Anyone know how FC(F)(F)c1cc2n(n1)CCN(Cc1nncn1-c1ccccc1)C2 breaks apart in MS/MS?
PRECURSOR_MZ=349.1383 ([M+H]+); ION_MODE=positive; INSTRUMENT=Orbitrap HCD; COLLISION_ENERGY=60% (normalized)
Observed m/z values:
|mass|Int.|Annotation|
|---:|---:|---:|
|204.0744|100|C8H9F3N3+|
|177.0635|18|C7H8F3N2+|
|175.0480|7|C7H6F3N2+|
|163.0478|8|C6H6F3N2+|
|158.0713|2|C9H8N3+|
|157.0572|44|C7H7F2N2+|
|155.0416|3|C7H5F2N2+|
|151.0479|2|C5H6F3N2+|
|146.0713|9|C8H8N3+|
|137.0510|3|C7H6FN2+|
|131.0604|6||
|95.0491|3||
|56.0495|2|C3H6N+|
|54.0339|28|C3H4N+|
